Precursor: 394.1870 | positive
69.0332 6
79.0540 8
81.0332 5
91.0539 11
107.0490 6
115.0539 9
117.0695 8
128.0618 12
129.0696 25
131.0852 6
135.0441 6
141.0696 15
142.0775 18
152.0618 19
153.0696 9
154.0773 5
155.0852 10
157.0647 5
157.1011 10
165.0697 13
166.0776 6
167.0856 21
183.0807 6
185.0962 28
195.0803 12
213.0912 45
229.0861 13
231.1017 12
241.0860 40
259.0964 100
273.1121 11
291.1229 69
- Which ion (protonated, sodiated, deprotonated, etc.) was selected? [M+NH4]+
- Write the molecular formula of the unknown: C20H24O7
- Chemotaxonomic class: Prenol lipids / Terpene lactones
- functional_groups: ester, lactone, aldehyde, alcohol, methoxy
- Annotated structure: C=C(C)C(=O)OC1C(C=O)=CCCC(CO)=CC2OC(=O)C(=C)C2C1OC
- Which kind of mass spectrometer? Orbitrap ID-X
- Which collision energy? merged NCE 15/20/60
